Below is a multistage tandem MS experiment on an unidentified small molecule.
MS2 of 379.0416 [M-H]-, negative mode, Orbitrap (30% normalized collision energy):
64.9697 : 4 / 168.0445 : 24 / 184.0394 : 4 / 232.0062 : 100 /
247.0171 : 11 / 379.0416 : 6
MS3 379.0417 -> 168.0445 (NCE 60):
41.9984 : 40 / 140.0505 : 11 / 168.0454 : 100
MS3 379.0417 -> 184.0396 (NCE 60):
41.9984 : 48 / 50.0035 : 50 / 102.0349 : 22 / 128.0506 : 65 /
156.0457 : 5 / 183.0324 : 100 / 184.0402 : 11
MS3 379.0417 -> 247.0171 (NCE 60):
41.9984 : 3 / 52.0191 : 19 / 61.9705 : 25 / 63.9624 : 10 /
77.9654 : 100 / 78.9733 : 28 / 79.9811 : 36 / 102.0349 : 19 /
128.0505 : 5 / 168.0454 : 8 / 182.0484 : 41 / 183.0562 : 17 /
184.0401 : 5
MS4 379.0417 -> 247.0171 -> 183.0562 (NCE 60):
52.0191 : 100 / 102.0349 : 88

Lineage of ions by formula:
C16H15N2O5S2- -(C5H9NO4S2)-> C11H6NO-
C16H15N2O5S2- -(C5H8O2S)-> C11H7N2O3S-
Formula	C16H16N2O5S2
Smiles	CSCCC(NS(=O)(=O)c1ccc2c3c(cccc13)C(=O)N2)C(=O)O
